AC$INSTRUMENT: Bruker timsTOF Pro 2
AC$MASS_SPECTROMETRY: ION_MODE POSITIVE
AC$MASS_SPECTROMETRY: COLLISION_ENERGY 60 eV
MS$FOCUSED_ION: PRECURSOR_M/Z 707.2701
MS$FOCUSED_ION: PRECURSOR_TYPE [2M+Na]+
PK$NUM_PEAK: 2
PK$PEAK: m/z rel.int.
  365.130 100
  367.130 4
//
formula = C19H22N2O2S
